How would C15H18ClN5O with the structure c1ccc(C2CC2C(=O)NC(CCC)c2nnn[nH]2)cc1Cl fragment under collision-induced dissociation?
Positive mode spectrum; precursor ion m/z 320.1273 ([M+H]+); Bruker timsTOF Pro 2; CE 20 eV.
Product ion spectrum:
mass/charge,Int.,annotation
125.0821,5.2,C5H9N4+
142.1092,35.7,C5H12N5+
143.0497,5.5,C10H7O+
144.0576,50.4,
151.0314,3.5,C9H8Cl+
179.0266,100.0,C10H8ClO+
320.1272,9.4,C15H19ClN5O+
CCS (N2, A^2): 181.9
